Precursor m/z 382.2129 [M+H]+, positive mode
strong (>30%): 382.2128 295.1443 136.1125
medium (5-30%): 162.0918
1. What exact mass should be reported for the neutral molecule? 381.2052
2. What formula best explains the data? C22H27N3O3
3. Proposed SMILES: Cc1c(NC(=O)c2cc(C)n(C3CC3)c2C)cccc1C(=O)N1CCOCC1
4. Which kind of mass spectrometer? Bruker timsTOF Pro 2
5. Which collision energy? 20 eV
6. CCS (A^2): 203.8
